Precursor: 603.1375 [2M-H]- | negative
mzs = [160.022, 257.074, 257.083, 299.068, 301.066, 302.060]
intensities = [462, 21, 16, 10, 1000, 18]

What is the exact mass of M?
302.0725
Q: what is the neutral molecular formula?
C15H14N2O3S
Assigned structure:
O=C(O)C1CCN(C(=O)c2cc(-c3ccccc3)ns2)C1
Which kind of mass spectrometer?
Bruker timsTOF Pro 2
Collision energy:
20/40/60 eV combined
CCS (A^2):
233.2
